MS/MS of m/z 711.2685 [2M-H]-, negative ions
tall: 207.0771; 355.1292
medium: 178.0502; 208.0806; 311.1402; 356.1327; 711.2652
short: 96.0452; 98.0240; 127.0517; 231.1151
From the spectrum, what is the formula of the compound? C19H20N2O5. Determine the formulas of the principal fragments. 355.1292 C19H19N2O5-, 207.0771 C10H11N2O3-, 178.0502 C9H8NO3-. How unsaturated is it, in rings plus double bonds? 11. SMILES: Cc1ccc(CN2CC(C(=O)NCc3ccc(C(=O)O)o3)CC2=O)cc1. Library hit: 5-[({1-[(4-methylphenyl)methyl]-5-oxopyrrolidin-3-yl}formamido)methyl]furan-2-carboxylic acid. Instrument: Bruker timsTOF Pro 2. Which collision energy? stepped 20/40/60 eV. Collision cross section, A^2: 252.8.
